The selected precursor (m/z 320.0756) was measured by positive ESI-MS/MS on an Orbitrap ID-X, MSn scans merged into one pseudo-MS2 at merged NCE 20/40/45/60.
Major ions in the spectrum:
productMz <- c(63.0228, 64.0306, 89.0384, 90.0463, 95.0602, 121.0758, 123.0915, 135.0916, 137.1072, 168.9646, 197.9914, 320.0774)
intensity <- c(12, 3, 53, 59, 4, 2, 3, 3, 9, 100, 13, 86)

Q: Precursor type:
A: [M+H]+
Q: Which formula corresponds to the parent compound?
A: C15H18BrN3
Q: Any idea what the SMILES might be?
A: Cc1cnn(CC2CN(Cc3cccc(Br)c3)C2)c1
